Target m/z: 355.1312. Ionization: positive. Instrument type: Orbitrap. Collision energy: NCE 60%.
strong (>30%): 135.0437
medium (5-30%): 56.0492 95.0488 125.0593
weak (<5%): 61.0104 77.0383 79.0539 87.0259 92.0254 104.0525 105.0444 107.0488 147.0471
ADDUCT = [M+H]+
FORMULA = C16H22N2O5S
SMILES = COC(=O)C(CCSC)NC(=O)CNC(=O)c1ccc(OC)cc1
